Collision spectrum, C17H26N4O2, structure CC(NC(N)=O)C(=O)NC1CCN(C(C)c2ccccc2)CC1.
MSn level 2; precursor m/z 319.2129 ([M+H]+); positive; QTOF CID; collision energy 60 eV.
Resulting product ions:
mz:105.070 int:100.0 C8H9+ | mz:77.039 int:36.6 C6H5+ | mz:79.054 int:34.6 C6H7+ | mz:103.055 int:31.3 C8H7+ | mz:84.081 int:18.1 C5H10N+ | mz:101.109 int:2.6 C5H13N2+ | mz:82.065 int:2.4 C5H8N+
